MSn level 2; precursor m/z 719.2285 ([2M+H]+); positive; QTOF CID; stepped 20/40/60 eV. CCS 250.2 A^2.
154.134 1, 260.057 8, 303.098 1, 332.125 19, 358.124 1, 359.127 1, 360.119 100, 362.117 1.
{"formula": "C15H19F2N3O3S", "precursor_ion": "C30H39F4N6O6S2+", "smiles": "O=C1CNCCN1C1CCCN(S(=O)(=O)c2cc(F)ccc2F)C1"}
